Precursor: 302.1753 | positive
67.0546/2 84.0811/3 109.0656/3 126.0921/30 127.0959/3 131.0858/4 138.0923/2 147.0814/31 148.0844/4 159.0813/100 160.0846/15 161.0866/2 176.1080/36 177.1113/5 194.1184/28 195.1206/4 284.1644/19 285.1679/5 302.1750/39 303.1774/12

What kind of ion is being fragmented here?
[M+H]+
Based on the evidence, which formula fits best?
C18H23NO3
Can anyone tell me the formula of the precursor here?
C18H24NO3+
Name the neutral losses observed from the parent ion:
H2O (water) to 284.1644
What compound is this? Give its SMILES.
Cc1cccc(CC(CNC(=O)CC2C=CCC2)C(=O)O)c1
MS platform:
Bruker timsTOF Pro 2
Collision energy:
20 eV
Collision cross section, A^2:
169.7
